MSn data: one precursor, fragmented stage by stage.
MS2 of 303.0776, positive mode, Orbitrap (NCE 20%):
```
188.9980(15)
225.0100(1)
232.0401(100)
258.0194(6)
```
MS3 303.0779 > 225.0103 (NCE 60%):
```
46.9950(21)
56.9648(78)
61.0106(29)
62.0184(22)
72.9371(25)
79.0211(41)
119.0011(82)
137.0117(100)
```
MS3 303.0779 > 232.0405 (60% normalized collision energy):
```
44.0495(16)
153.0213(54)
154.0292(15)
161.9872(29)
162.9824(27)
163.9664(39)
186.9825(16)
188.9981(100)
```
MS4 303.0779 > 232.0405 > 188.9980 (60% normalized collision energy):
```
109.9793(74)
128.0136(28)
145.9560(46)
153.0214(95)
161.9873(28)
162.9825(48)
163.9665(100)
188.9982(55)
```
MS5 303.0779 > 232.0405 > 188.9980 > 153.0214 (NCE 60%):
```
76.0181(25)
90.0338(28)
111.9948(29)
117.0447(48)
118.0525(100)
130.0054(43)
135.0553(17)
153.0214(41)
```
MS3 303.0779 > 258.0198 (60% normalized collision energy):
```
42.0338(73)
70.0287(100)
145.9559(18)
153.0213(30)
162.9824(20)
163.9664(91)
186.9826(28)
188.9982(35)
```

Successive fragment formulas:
C12H17Cl2N4O+ -(C3H5NO)-> C9H12Cl2N3+ -(C2H5N)-> C7H7Cl2N2+ -(ClH)-> C7H6ClN2+
C12H17Cl2N4O+ -(C2H7N)-> C10H10Cl2N3O+
{"adduct": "[M+H]+", "formula": "C12H16Cl2N4O", "smiles": "CCNC(=O)N1CCN(c2ncc(Cl)cc2Cl)CC1"}
